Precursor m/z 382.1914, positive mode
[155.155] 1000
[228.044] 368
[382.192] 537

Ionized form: [M+H]+. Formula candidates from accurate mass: C17H25ClFN7 (-0.7 ppm), C18H33Cl2NO3 (+1.0 ppm), C17H27N5O3S (+1.7 ppm), C15H29F2N5S2 (+2.3 ppm), C14H26ClF2N7O (-3.7 ppm); 61 CHNOPSFCl formulas within 10 ppm. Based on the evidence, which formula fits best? C17H27N5O3S. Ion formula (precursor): C17H28N5O3S+. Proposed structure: n1(C2CCS(=O)(=O)C2)nccc1NC(=O)N1CCN(C2CCCC2)CC1. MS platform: Bruker timsTOF Pro 2. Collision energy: 20 eV. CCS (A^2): 184.0.
